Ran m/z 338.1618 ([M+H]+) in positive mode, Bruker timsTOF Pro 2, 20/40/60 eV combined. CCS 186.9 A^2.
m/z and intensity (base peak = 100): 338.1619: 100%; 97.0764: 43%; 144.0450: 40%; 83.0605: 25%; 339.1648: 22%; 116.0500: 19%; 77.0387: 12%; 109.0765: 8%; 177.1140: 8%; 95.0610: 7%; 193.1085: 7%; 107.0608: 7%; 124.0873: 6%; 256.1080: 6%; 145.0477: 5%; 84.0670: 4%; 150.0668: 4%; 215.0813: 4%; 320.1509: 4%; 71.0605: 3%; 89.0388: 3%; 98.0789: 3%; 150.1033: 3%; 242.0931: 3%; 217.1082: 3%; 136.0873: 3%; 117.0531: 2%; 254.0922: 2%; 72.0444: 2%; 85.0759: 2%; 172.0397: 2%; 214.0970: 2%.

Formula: C18H19N5O2
Smiles: Cn1ccnc1C1CNCCN1C(=O)c1cc(-c2ccccc2)no1
